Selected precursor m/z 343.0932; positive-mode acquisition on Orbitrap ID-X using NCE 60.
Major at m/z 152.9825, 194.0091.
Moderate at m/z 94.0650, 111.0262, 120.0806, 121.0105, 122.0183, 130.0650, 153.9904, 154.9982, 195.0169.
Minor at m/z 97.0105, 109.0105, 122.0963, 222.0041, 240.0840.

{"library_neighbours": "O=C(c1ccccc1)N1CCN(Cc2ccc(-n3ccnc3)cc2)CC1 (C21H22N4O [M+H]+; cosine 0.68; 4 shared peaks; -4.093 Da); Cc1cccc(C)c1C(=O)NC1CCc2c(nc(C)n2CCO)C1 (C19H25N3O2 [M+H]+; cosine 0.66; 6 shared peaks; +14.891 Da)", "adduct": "[M+H]+", "formula": "C18H18N2OS2", "fragments": "195.0169 C9H9NS2+; 194.0091 C9H8NS2+; 130.0650 C9H8N+; 120.0806 C8H10N+; 94.0650 C6H8N+", "name": "N-(2-ethylphenyl)-2-[2-methyl-4-(2-thienyl)-1,3-thiazol-5-yl]acetamide", "smiles": "CCc1ccccc1NC(=O)Cc1sc(C)nc1-c1cccs1"}
